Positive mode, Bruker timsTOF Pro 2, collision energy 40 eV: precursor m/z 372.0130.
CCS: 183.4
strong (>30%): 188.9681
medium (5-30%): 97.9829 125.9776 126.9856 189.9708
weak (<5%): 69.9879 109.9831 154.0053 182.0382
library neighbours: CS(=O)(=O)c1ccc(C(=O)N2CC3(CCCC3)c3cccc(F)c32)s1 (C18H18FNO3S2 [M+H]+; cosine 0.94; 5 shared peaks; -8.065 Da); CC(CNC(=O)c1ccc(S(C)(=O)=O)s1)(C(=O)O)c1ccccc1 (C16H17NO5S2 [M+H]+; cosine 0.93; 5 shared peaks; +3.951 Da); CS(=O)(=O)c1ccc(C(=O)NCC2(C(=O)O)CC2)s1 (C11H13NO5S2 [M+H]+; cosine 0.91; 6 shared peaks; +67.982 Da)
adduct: [M+H]+
formula: C15H14ClNO4S2
smiles: CC1CN(C(=O)c2ccc(S(C)(=O)=O)s2)c2cccc(Cl)c2O1
name: 8-chloro-4-(5-methanesulfonylthiophene-2-carbonyl)-2-methyl-3,4-dihydro-2H-1,4-benzoxazine
